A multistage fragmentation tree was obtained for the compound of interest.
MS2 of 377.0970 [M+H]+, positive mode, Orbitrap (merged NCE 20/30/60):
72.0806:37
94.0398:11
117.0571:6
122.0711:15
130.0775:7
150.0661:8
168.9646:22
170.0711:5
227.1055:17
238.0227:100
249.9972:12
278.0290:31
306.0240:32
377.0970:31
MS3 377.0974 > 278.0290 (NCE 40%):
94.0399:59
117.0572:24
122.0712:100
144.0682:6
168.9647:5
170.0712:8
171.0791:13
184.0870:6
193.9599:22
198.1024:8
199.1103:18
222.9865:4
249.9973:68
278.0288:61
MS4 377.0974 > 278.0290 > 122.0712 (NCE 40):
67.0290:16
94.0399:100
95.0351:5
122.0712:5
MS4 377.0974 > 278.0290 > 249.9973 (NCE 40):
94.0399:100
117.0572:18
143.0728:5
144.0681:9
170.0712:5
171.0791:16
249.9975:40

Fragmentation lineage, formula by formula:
C17H22BrN4O+ -(C5H9NO)-> C12H13BrN3+ -(C6H5Br)-> C6H8N3+
C17H22BrN4O+ -(C5H9NO)-> C12H13BrN3+ -(C2H4)-> C10H9BrN3+
What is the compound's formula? C17H21BrN4O. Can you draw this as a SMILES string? CCn1cc(NC(=O)C(c2ccc(Br)cc2)N2CCCC2)cn1.
